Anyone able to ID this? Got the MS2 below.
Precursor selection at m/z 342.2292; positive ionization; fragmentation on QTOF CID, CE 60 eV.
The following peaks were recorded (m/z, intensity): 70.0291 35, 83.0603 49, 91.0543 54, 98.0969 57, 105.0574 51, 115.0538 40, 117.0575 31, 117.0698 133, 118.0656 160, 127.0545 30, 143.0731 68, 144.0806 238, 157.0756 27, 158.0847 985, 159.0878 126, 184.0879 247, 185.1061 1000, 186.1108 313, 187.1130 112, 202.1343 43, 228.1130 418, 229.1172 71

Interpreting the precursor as [M+H]+ gives M = 342.2292 - 1.0073, i.e. 341.2219 Da.
19 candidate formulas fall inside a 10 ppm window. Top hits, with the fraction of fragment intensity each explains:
C19H27N5O +1.1 ppm, 88%
C16H28FN5O2 -2.3 ppm, 56%
C17H32N3O2P -3.8 ppm, 44%
Top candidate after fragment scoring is C19H27N5O at +1.1 ppm with RDBE 9.
Interpretation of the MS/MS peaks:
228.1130 C13H14N3O+, loss of C6H14N2
185.1061 C12H13N2+, loss of C7H15N3O
184.0879 C11H10N3+, loss of C8H18N2O
158.0847 C10H10N2+, loss of C9H18N3O
118.0656 C8H8N+, loss of C11H20N4O
Substructure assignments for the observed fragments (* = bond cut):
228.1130 *C(=O)NC(C)c1ccc(-n2ccnc2C)cc1
185.1061 *C(C)c1ccc(-n2ccnc2C)cc1
158.0847 *c1ccc(-n2ccnc2C)cc1
118.0656 *NC(C)c1ccc(*)cc1
Taken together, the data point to 1-{1-[4-(2-methyl-1H-imidazol-1-yl)phenyl]ethyl}-3-(1-methylpiperidin-4-yl)urea (C19H27N5O; Cc1nccn1-c1ccc(C(C)NC(=O)NC2CCN(C)CC2)cc1).
